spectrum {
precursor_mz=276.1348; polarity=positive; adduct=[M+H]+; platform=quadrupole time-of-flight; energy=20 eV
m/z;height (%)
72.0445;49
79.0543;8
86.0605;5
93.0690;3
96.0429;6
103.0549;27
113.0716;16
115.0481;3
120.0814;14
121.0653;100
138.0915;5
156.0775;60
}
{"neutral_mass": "275.1270", "fragments": "156.0775 C6H10N3O2+, 121.0653 C8H9O+, 72.0445 C3H6NO+", "formula": "C14H17N3O3", "groups": "alcohol, urea, benzene ring", "smiles": "Cc1noc(C)c1NC(=O)NC(CO)c1ccccc1"}
